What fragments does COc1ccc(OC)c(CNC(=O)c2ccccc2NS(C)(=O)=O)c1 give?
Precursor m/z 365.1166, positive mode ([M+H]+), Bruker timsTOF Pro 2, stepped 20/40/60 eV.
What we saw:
**Major, >30%** 151.076 [C9H11O2+], 121.065 [C8H9O+]
**Moderate, 5-30%** 91.055 [C7H7+], 198.023 [C8H8NO3S+], 123.081 [C8H11O+], 77.039 [C6H5+]
**Minor, <5%** 119.039, 166.087 [C9H12NO2+], 78.047 [C6H6+], 106.042 [C7H6O+]
